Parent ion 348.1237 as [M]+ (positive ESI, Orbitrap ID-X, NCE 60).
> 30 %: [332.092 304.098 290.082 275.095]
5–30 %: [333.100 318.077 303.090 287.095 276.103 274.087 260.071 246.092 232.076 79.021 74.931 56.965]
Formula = C21H18NO4+
Fragments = 332.092 C20H14NO4+, 304.098 C19H14NO3+, 290.082 C18H12NO3+
Class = Quinolines and derivatives / Benzoquinolines
Np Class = Alkaloids > Tyrosine alkaloids > Isoquinoline alkaloids
Groups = methoxy, benzene ring, pyridine
Smiles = COc1cc2c[n+](C)c3c4cc5c(cc4ccc3c2cc1OC)OCO5
Name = Nitidine
Main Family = Rutaceae
